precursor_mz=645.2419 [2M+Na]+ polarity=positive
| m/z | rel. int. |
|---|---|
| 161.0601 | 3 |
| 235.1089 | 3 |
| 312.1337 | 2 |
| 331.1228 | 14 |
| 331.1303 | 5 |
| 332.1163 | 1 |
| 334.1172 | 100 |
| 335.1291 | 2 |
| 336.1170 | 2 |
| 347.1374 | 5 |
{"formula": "C17H17N3O3", "fragments": "334.1172 C17H17N3NaO3+, 161.0601 C10H9O2+", "rdbe": "11", "smiles": "Cc1cc(C2CCCN2C(=O)COc2cccc(C#N)c2)on1", "instrument": "Bruker timsTOF Pro 2", "collision_energy": "20/40/60 eV combined", "ccs": "236.9"}
